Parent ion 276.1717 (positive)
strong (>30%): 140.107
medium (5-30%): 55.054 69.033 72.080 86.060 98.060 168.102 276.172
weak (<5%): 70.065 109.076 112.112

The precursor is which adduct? [M+H]+
Computed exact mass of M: 275.1634
Which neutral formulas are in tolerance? C8H21N9S (+1.3 ppm), C13H26NO3P (-2.2 ppm), C15H21N3O2 (+3.8 ppm); 5 CHNOPSFCl formulas within 5 ppm
Which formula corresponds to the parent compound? C15H21N3O2
For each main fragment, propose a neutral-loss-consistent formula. 168.102 C9H14NO2+, 140.107 C8H14NO+, 109.076 C6H9N2+, 98.060 C5H8NO+, 86.060 C4H8NO+, 72.080 C4H10N+, 69.033 C4H5O+, 55.054 C4H7+
Peaks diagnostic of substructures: 72.080 = valine immonium, 70.065 = pyrrolinium (proline/pyrrolidine immonium)
What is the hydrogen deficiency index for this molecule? 7
What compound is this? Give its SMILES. Cc1ccncc1NC(=O)C(C(C)C)N1CCCC1=O
MS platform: Orbitrap ID-X
Energy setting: NCE 20/30/60 merged
